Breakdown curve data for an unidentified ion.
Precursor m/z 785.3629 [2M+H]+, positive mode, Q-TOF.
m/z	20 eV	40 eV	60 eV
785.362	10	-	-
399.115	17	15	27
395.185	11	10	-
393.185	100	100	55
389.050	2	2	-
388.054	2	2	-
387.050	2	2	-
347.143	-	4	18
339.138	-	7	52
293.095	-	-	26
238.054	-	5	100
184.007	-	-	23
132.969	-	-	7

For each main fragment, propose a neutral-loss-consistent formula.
347.143 C18H23N2O3S+; 238.054 C11H12NO3S+; 184.007 C7H6NO3S+
Suggest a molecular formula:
C20H28N2O4S
Translate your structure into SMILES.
C1(OCC)CC2(CCN(C(=O)c3cccc(S(=O)(=O)NCC4CC4)c3)C2)C1
